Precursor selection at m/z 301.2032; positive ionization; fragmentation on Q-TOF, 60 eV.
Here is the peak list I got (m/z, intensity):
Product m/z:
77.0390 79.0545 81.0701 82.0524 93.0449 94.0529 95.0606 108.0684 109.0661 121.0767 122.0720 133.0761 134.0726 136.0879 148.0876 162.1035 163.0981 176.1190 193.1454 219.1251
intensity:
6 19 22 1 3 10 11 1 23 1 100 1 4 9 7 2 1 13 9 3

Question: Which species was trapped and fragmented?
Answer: [M+H]+
Question: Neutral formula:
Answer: C17H24N4O
Question: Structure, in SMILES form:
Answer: Cc1cc(N2CCC(NC(=O)C3C4CCCC43)CC2)ncn1
